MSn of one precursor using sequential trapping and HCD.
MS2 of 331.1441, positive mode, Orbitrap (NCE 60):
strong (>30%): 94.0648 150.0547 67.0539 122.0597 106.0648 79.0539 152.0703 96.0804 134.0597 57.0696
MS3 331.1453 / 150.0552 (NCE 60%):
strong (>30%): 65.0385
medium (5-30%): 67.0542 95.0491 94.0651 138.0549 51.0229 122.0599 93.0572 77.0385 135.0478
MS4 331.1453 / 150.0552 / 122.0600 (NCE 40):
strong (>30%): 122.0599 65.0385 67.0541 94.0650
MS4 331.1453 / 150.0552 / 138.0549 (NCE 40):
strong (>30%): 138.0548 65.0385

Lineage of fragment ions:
C18H20FN2O3+, minus C10H12FNO gives C8H8NO2+, minus CO gives C7H8NO+
C18H20FN2O3+, minus C10H12FNO gives C8H8NO2+, minus C gives C7H8NO2+
adduct: [M+H]+
formula: C18H19FN2O3
smiles: n1c(C(=O)N2CCCc3ccc(F)cc32)coc1C1CCOCC1
